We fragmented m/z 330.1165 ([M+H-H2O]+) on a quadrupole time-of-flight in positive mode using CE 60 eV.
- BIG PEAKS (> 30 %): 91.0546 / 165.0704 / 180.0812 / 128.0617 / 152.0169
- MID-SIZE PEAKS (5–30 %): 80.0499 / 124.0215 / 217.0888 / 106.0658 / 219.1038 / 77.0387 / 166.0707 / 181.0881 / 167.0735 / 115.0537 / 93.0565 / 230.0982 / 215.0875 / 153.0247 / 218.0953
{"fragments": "152.0169 C7H6NOS+; 124.0215 C6H6NS+; 106.0658 C7H8N+; 91.0546 C7H7+; 77.0387 C6H5+", "formula": "C18H21NO4S", "rdbe": "9", "smiles": "CC(C)(C)c1ccccc1S(=O)(=O)Nc1cccc(CC(=O)O)c1"}
